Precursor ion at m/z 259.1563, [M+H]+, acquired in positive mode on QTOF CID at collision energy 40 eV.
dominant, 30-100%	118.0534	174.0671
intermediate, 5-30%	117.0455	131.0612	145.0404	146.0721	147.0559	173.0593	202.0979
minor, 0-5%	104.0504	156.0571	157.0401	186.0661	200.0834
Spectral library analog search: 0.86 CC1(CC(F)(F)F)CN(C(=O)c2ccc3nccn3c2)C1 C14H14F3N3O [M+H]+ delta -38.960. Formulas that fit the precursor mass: C12H23N2O2P (-2.7 ppm), C14H18N4O (+3.7 ppm), C8H20F2N4O3 (-5.1 ppm), C11H22N4OS (-9.3 ppm), C7H15FN10 (+9.7 ppm); 11 CHNOPSFCl formulas within 10 ppm. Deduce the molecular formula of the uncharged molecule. C14H18N4O. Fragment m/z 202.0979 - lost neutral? C3H7N. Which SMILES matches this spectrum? CN(C)CC1CN(C(=O)c2cnc3cc[nH]c3c2)C1.
